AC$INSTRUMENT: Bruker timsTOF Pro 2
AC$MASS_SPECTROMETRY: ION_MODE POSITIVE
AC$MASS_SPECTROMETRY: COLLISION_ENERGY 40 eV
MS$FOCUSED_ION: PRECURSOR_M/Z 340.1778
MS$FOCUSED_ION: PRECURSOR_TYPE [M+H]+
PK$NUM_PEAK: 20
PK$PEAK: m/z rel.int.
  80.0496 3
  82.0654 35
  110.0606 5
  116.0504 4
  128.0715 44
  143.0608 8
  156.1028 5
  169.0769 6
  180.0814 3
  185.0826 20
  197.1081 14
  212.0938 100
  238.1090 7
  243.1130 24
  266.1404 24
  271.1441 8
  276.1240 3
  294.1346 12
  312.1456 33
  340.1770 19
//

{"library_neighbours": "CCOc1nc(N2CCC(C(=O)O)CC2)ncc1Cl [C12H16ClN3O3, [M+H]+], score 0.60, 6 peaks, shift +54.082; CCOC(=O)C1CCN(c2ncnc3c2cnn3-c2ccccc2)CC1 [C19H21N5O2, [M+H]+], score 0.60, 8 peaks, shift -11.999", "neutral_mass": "339.1695", "formula": "C18H21N5O2", "groups": "ester, benzene ring, piperidine", "smiles": "CCOC(=O)C1CCN(c2nn3c(C)nnc3c3ccccc23)CC1"}
